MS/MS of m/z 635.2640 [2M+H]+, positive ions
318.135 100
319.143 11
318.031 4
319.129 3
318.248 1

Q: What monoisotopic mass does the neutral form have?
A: 317.1277
Q: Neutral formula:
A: C18H15N5O
Q: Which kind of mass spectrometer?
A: Bruker timsTOF Pro 2
Q: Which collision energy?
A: 40 eV
Q: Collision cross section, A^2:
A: 287.5
